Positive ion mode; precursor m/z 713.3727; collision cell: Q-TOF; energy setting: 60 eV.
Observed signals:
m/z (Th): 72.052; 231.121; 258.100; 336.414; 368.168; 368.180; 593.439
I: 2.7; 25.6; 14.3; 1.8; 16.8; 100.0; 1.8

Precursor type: [2M+Na]+. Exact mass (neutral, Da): 345.1913. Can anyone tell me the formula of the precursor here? C32H46N14NaO4+. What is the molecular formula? C16H23N7O2. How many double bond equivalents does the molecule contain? 9. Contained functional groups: urea; piperidine; pyrazole. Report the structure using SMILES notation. Cc1n[nH]cc1CNC(=O)NC1CCCN(c2nccn(C)c2=O)C1.
